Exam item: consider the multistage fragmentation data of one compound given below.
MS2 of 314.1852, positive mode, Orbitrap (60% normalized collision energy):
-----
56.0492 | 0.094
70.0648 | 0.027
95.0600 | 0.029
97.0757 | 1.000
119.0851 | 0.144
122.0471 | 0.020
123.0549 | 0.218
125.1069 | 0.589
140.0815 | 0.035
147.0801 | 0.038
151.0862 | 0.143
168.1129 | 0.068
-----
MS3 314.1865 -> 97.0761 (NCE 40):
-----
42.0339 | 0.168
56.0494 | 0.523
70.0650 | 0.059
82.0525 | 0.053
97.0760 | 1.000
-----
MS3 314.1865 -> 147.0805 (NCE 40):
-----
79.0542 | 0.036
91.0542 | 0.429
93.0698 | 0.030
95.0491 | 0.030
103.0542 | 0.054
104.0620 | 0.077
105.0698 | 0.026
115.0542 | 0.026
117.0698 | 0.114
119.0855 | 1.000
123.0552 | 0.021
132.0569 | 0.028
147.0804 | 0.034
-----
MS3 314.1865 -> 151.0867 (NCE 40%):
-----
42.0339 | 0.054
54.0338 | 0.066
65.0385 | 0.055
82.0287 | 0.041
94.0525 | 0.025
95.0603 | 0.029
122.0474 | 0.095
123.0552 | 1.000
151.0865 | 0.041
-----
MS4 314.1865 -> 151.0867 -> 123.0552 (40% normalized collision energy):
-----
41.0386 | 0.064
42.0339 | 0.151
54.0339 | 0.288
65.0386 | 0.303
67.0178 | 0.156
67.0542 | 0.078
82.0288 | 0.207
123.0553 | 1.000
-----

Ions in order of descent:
C18H24N3O2+ -(C13H15NO2)-> C5H9N2+
C18H24N3O2+ -(C8H13N3O)-> C10H11O+
C18H24N3O2+ -(C10H13NO)-> C8H11N2O+ -(C2H4)-> C6H7N2O+
adduct	[M+H]+
formula	C18H23N3O2
smiles	CCn1nc(C)c(C(=O)NC2COc3c2ccc(C)c3C)c1C
